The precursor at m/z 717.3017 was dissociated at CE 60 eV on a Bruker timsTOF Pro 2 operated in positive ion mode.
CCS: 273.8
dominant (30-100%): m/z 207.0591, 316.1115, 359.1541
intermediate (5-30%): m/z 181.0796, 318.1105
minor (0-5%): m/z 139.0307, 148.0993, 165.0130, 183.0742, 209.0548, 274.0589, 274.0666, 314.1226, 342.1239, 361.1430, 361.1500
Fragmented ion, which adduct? [2M+H]+. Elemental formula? C18H22N4O2S. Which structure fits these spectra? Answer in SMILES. CC(C)c1nn(C)c2sc(C(=O)Nc3ccc(OCCN)cc3)cc12.
